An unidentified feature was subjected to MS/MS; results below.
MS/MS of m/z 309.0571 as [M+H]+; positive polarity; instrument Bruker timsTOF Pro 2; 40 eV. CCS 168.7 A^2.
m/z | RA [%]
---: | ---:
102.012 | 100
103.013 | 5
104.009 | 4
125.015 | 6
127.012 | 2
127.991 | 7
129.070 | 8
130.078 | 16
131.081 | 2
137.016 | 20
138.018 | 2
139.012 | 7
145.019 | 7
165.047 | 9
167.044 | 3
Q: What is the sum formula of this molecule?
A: C13H13ClN4OS
Q: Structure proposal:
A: O=C(Nc1cnns1)NC1(c2ccc(Cl)cc2)CCC1
Q: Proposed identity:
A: 3-[1-(4-chlorophenyl)cyclobutyl]-1-(1,2,3-thiadiazol-5-yl)urea
